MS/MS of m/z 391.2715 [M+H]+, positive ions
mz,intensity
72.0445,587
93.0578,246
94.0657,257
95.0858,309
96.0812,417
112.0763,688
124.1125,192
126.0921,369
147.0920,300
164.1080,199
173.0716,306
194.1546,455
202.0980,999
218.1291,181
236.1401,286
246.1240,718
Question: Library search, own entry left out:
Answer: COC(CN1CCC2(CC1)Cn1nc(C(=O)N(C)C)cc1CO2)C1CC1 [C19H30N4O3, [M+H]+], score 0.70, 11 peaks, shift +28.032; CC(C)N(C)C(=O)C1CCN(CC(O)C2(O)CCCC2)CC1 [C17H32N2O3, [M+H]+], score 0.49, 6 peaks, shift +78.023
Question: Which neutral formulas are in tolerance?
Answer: C14H34N10OS (+1.1 ppm), C21H34N4O3 (+2.9 ppm), C16H32F2N8O (-6.4 ppm); 25 CHNOPSFCl formulas within 10 ppm
Question: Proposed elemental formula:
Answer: C21H34N4O3
Question: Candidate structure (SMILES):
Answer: COC(CN1CCC2(CC1)Cn1nc(C(=O)N(C)C)cc1CO2)C1CCCC1
Question: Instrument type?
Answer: Bruker timsTOF Pro 2
Question: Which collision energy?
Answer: 60 eV
Question: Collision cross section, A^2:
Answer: 210.5
